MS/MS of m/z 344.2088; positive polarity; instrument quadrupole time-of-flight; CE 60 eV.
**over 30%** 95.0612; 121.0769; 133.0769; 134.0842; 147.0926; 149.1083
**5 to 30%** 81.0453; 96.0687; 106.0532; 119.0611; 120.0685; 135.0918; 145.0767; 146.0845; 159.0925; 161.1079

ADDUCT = [M+H]+
FORMULA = C18H25N5O2
GROUPS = amide; aniline nitrogen; pyridine; imidazole
SMILES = CN(C)c1ccnc(C(=O)NC(c2nccn2C)C2CCOCC2)c1
